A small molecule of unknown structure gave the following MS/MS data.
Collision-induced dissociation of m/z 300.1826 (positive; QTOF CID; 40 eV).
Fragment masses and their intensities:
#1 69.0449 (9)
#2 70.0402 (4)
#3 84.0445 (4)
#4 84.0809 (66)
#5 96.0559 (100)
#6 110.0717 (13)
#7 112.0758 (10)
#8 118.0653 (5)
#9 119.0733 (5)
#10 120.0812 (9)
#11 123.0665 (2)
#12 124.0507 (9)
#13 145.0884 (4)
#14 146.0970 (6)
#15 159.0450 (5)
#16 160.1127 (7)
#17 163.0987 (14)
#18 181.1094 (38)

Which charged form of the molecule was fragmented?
[M+H]+
Exact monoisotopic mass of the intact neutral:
299.1746
Parent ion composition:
C16H22N5O+
What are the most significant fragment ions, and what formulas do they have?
181.1094 C8H13N4O+, 163.0987 C8H11N4+, 124.0507 C5H6N3O+, 120.0812 C8H10N+, 112.0758 C6H10NO+, 96.0559 C4H6N3+, 84.0809 C5H10N+, 69.0449 C3H5N2+
Assignment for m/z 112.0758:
C6H10NO+
Which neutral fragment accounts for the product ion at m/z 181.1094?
C8H9N
Q: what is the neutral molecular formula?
C16H21N5O
Total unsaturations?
9
Notes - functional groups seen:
amide; aniline nitrogen; benzene ring
Enter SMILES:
CC(CNC(=O)C(C)n1cncn1)N1CCc2ccccc21
